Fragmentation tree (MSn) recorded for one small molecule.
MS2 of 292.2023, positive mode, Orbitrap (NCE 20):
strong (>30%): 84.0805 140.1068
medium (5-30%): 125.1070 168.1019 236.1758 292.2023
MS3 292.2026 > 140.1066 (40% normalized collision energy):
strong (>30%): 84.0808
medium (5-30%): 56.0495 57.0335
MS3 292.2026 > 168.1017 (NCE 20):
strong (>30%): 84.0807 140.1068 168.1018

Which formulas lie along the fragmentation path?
C16H26N3O2+ -(C8H12N2O)-> C8H14NO+
Question: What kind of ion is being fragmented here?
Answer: [M+H]+
Question: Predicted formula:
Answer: C16H25N3O2
Question: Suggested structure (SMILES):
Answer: CCC(=O)N1CCCCC1c1nc(C2CCCCC2)no1
